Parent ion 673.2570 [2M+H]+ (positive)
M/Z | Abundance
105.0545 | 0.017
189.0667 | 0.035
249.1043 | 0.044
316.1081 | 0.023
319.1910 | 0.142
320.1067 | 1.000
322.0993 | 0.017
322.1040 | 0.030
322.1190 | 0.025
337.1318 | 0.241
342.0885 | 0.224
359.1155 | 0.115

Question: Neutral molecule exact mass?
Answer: 336.1256
Question: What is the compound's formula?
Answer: C15H20N4O3S
Question: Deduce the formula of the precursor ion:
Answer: C30H41N8O6S2+
Question: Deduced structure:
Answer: NC(=O)NC(=O)CNc1ccc(CC(=O)N2CCSCC2)cc1
Question: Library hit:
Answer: [2-({4-[2-oxo-2-(thiomorpholin-4-yl)ethyl]phenyl}amino)acetyl]urea
Question: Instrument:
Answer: Bruker timsTOF Pro 2
Question: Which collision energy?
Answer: 40 eV
Question: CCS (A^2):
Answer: 251.1
